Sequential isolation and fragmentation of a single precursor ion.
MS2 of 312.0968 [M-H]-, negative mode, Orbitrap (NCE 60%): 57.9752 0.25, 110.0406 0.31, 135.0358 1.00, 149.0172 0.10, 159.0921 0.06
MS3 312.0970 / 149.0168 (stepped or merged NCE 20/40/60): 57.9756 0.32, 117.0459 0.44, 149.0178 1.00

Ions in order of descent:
C17H15FN3S-, minus C10H10FN gives C7H5N2S-
- What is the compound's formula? C17H16FN3S
- Molecular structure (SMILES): Fc1ccccc1NC(=S)NCCc1c[nH]c2ccccc12
